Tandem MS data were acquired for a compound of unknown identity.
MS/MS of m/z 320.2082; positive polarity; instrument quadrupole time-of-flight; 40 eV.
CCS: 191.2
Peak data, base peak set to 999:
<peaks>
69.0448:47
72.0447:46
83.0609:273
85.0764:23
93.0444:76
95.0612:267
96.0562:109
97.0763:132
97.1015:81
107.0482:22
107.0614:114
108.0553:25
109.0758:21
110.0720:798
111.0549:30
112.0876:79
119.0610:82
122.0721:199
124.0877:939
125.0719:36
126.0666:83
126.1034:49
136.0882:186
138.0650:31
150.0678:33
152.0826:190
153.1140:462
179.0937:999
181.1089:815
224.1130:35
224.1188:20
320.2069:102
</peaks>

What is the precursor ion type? [M+H]+
Mass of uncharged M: 319.2008
Parent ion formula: C16H26N5O2+
Fragment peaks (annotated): 181.1089 C8H13N4O+; 179.0937 C8H11N4O+; 153.1140 C7H13N4+; 124.0877 C6H10N3+; 122.0721 C6H8N3+; 110.0720 C5H8N3+; 95.0612 C5H7N2+; 83.0609 C4H7N2+
m/z 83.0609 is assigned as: C4H7N2+
What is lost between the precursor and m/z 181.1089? C8H13NO
MolecularFormula: C16H25N5O2
What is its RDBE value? 7
Annotated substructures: lactam; urea; piperazine; pyrazole
Annotation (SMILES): CC1CCC(NC(=O)N2CCN(c3cnn(C)c3)C(=O)C2)CC1
